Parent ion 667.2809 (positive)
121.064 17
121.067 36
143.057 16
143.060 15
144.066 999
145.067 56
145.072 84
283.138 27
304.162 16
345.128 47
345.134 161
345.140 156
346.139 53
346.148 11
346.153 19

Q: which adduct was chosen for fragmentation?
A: [2M+Na]+
Q: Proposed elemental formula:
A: C15H22N4O2S
Q: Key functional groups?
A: sulfonamide; pyridine; pyrazole
Q: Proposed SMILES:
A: CCc1nn(C)c(CC)c1S(=O)(=O)N(C)c1cccc(C)n1
Q: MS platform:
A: Bruker timsTOF Pro 2
Q: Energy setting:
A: 60 eV
Q: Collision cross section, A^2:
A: 252.2
